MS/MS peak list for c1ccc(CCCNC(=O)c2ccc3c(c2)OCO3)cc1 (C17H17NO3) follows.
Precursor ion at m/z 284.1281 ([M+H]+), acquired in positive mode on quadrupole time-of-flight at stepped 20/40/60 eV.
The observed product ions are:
91.0546:45 (C7H7+)
117.0704:4 (C9H9+)
121.0289:18 (C7H5O2+)
149.0241:100 (C8H5O3+)
162.0916:3 (C10H12NO+)
284.1291:59 (C17H18NO3+)
